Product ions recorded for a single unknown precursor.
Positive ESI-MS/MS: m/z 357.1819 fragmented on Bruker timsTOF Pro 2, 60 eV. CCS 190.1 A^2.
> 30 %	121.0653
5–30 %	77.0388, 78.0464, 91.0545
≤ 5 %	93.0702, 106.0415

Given [M+H]+, one obtains M = 357.1819 - 1.0073 = 356.1746 Da.
58 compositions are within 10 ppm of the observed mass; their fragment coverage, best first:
C21H20N6 -0.9 ppm, 100%
C18H29O5P -1.8 ppm, 100%
C19H29ClO4 -2.3 ppm, 100%
C20H24N2O4 +2.9 ppm, 100%
No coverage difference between C20H24N2O4 and C21H20N6 was observed; formula = C20H24N2O4 (+2.9 ppm, RDBE 10).
Explained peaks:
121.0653 C8H9O+, loss of C12H16N2O3; methoxybenzyl
91.0545 C7H7+, loss of C13H18N2O4; benzyl/tropylium
78.0464 C6H6+, loss of C14H19N2O4
77.0388 C6H5+, loss of C14H20N2O4; phenyl
Cleaved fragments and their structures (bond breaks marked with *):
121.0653 *Cc1ccc(OC)cc1
91.0545 *Cc1ccc(*)cc1
78.0464 *c1ccc(*)cc1
77.0388 *c1ccc(*)cc1
It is N-(3,4-dihydro-2H-1,5-benzodioxepin-7-yl)-2-{[(4-methoxyphenyl)methyl](methyl)amino}acetamide, C20H24N2O4; SMILES string COc1ccc(CN(C)CC(=O)Nc2ccc3c(c2)OCCCO3)cc1.
